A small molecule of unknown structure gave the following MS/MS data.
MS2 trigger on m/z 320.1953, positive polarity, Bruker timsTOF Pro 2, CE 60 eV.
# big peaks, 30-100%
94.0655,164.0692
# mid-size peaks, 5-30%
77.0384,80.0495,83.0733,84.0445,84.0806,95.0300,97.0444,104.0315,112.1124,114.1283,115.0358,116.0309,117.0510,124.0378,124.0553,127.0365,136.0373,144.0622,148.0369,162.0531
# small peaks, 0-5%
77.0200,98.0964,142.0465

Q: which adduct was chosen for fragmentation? [M+H]+. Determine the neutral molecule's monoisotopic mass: 319.1871. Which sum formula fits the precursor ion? C15H25F3N3O+. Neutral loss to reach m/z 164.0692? C8H16N2O. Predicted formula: C15H24F3N3O. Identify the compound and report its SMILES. C1N(C(=O)NCC23CNCC2(C(F)(F)F)C3)CC1(CC)CC.
